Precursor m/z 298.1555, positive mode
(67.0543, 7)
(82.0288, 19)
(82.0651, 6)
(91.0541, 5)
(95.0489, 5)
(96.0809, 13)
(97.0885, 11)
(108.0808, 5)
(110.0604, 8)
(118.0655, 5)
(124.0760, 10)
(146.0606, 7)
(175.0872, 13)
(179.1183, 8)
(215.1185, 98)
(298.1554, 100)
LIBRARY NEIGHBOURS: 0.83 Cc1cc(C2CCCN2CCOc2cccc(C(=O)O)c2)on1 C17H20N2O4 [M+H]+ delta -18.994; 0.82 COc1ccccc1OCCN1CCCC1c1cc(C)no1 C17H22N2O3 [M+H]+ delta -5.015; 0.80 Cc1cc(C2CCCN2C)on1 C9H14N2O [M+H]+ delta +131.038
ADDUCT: [M+H]+
CANDIDATE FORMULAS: C17H19N3O2 (+1.7 ppm), C16H24ClNO2 (-4.5 ppm), C9H24ClN7S (-6.8 ppm); 23 CHNOPSFCl formulas within 10 ppm
FORMULA: C17H19N3O2
GROUPS: tertiary amine, nitrile, benzene ring, pyrrolidine
SMILES: Cc1cc(C2CCCN2CCOc2cccc(C#N)c2)on1
INSTRUMENT: Bruker timsTOF Pro 2
COLLISION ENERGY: stepped 20/40/60 eV
CCS: 172.8
